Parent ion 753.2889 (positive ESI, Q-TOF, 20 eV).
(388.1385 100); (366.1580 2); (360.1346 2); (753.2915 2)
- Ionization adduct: [2M+Na]+
- Monoisotopic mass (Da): 365.1488
- Which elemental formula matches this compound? C19H19N5O3
- Assign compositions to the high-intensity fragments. 388.1385 C19H19N5NaO3+
- Sum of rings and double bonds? 13
